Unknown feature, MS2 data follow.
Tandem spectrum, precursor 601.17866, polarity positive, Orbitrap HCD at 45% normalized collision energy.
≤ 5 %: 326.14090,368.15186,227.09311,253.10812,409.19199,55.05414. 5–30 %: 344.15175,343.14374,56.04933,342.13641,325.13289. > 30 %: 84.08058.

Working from [M+H]+: M = 601.17866 - 1.0073 = 600.1714 Da.
Taking C31H29ClN6O3S from the 436 candidates at 5 ppm (+0.6 ppm error, RDBE 20).
Given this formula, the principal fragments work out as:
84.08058 C5H10N+, loss of C26H20ClN5O3S; tetrahydropyridinium (piperidine type)
56.04933 C3H6N+, loss of C28H24ClN5O3S
Identity: Kira8, C31H29ClN6O3S, structure c1(C)ccc2c(NS(=O)(=O)c3ccccc3Cl)cccc2c1Oc1ncccc1-c1ccnc(NC2CCCNC2)n1.
Into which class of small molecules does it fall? Diazines / Pyrimidines and pyrimidine derivatives
